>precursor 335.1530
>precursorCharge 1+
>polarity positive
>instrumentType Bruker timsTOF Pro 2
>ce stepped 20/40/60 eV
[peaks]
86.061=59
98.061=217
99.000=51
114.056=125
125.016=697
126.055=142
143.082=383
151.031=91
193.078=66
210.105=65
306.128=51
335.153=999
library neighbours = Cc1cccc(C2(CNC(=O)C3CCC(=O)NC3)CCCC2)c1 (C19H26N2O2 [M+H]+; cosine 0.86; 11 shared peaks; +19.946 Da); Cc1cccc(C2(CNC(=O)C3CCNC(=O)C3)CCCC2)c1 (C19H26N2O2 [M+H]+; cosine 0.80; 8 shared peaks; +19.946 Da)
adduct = [M+H]+
candidate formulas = C16H28ClO3P (-2.2 ppm), C18H23ClN2O2 (+2.7 ppm), C16H19F5N2 (-3.3 ppm), C21H19FN2O (-7.2 ppm); 54 CHNOPSFCl formulas within 10 ppm
formula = C18H23ClN2O2
fragments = 210.105 C12H17ClN+; 193.078 C12H14Cl+; 151.031 C9H8Cl+; 143.082 C6H11N2O2+; 126.055 C6H8NO2+; 125.016 C7H6Cl+; 114.056 C5H8NO2+; 98.061 C5H8NO+
smiles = O=C1CCC(C(=O)NC2CCCC(c3cccc(Cl)c3)C2)CN1
